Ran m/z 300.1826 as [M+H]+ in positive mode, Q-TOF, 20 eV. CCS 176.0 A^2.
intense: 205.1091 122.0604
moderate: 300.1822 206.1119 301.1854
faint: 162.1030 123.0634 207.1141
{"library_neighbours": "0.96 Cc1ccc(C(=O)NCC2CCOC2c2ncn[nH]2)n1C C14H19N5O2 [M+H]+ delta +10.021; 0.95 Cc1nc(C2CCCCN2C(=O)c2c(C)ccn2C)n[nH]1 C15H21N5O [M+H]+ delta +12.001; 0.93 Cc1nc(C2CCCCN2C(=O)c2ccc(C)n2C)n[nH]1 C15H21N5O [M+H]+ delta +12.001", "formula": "C16H21N5O", "fragments": "205.1091 C10H13N4O+, 162.1030 C9H12N3+, 122.0604 C7H8NO+", "smiles": "Cc1ccc(C(=O)NCc2nnc(C3CC3)n2C2CC2)n1C"}
